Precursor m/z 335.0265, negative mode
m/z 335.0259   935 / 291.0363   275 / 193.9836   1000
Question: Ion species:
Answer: [M-H]-
Question: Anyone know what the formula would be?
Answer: C15H13ClN2O3S
Question: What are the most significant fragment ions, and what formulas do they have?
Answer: 291.0363 C14H12ClN2OS-, 193.9836 C9H5ClNS-
Question: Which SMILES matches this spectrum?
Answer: s1cc(C(=O)N2CCC(C(=O)O)C2)nc1-c1cccc(Cl)c1
Question: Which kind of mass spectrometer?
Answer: Bruker timsTOF Pro 2
Question: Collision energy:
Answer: 20 eV
Question: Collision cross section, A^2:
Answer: 189.4
